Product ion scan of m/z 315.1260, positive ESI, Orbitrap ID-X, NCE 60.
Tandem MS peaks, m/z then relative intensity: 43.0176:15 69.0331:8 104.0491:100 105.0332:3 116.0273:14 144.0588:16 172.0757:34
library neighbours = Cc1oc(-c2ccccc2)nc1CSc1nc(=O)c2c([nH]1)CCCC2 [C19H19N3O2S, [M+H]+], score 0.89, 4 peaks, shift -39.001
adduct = [M+H]+
candidate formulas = C12H23FO6S (-3.9 ppm), C16H18N4OS (-4.5 ppm), C10H17F3N4O4 (-4.7 ppm); 23 CHNOPSFCl formulas within 5 ppm
formula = C16H18N4OS
precursor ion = C16H19N4OS+
fragments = 172.0757 C11H10NO+; 144.0588 C5H10N3S+; 116.0273 C3H6N3S+
rdbe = 10
smiles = CCn1c(C)nnc1SCc1nc(-c2ccccc2)oc1C
